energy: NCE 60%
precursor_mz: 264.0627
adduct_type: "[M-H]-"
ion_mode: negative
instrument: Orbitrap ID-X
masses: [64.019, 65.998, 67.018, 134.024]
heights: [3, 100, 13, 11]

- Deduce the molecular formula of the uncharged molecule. C11H11N3O5
- What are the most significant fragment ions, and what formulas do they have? 134.024 C7H4NO2-, 67.018 C4H3O-, 65.998 C3NO-
- Name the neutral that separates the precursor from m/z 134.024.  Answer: C4H6N2O3
- Deduced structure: o1cccc1-c1cc(C(=O)NCC(O)C(N)=O)no1
